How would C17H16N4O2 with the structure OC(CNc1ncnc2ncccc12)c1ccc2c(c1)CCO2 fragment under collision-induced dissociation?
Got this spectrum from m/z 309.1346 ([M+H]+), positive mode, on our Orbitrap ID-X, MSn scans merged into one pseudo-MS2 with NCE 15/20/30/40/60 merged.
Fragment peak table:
MZ | relative abundance
115.054 | 8
120.055 | 9
133.065 | 12
145.064 | 10
247.087 | 8
264.113 | 20
291.125 | 100
309.135 | 13
